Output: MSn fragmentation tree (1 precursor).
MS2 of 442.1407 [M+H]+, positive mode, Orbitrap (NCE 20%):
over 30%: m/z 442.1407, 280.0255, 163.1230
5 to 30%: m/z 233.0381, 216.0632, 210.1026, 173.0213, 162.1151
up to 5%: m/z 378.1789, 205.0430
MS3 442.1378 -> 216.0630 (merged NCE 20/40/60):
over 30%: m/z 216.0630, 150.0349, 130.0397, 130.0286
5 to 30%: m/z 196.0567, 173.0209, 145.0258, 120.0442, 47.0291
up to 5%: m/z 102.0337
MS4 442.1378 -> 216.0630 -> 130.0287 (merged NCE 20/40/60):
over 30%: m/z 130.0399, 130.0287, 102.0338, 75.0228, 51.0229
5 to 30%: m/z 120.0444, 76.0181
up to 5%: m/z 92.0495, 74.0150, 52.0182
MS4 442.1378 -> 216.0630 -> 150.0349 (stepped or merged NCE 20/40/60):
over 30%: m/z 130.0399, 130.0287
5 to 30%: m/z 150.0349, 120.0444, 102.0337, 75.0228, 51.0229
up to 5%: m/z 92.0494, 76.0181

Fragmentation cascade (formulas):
C20H23F3N3O3S+ -(C10H14N2O2S)-> C10H9F3NO+ -(C2H5F3)-> C8H4NO+
C20H23F3N3O3S+ -(C10H14N2O2S)-> C10H9F3NO+ -(C2H4F2)-> C8H5FNO+
Formula	C20H22F3N3O3S
Smiles	O=C(NCCS(=O)(=O)N1CCN(c2ccccc2)CC1)c1ccccc1C(F)(F)F
